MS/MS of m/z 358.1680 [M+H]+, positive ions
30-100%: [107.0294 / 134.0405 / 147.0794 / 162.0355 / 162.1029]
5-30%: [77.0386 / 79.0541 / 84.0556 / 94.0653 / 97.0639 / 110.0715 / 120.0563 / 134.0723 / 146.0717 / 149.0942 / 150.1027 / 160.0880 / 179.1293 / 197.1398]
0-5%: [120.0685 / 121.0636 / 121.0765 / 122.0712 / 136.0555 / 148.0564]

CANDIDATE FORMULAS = C20H24ClN3O (-0.2 ppm), C18H20FN5O2 (+1.7 ppm), C17H25ClFN3O2 (-3.4 ppm); 53 CHNOPSFCl formulas within 10 ppm
FORMULA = C18H20FN5O2
FRAGMENTS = 162.1029 C9H12N3+, 162.0355 C9H5FNO+, 150.1027 C8H12N3+, 146.0717 C8H8N3+, 134.0405 C8H5FN+, 84.0556 C3H6N3+, 79.0541 C6H7+, 77.0386 C6H5+
GROUPS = amide; alcohol; benzene ring; indole; aryl fluoride
SMILES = Cn1cnnc1C1CC(O)C(CNC(=O)c2cc3c(F)cccc3[nH]2)C1
INSTRUMENT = Bruker timsTOF Pro 2
COLLISION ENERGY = 60 eV
CCS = 188.4
